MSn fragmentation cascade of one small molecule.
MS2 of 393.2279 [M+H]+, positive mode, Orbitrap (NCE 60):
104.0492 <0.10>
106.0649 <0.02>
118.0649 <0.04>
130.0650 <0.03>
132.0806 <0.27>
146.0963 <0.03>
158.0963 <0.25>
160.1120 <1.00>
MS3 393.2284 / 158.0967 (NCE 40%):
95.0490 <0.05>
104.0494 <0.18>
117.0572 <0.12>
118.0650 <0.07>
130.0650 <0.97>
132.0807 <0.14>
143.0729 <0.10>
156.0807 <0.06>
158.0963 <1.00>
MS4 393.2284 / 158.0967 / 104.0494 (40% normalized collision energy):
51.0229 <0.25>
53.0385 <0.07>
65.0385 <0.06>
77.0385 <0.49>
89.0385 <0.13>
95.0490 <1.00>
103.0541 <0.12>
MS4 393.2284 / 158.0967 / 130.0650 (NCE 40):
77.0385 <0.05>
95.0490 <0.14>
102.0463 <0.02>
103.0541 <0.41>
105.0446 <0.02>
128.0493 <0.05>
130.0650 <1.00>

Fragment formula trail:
C23H29N4O2+, minus C12H17N3O2 gives C11H12N+, minus C4H6 gives C7H6N+
C23H29N4O2+, minus C12H17N3O2 gives C11H12N+, minus C2H4 gives C9H8N+
Q: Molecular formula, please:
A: C23H28N4O2
Q: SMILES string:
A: CCn1c(CN(C)C2CCCN(c3ccccc3)C2)nc2cc(C(=O)O)ccc21
